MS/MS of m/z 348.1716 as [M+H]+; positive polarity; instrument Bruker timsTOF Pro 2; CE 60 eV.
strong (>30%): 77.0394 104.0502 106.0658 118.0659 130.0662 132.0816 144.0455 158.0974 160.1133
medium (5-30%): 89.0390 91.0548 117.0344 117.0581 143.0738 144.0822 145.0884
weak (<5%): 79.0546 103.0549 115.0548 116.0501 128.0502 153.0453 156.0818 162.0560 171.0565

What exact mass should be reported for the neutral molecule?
347.1634
Formula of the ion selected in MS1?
C21H22N3O2+
Give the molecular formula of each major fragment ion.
160.1133 C11H14N+, 132.0816 C9H10N+, 104.0502 C7H6N+
Fragment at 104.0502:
C7H6N+
Molecular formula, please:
C21H21N3O2
Structure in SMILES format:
O=C(NC1CCCN(c2ccccc2)C1)c1cc2ccccc2c(=O)[nH]1
Name:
1-oxo-N-(1-phenylpiperidin-3-yl)-1,2-dihydroisoquinoline-3-carboxamide
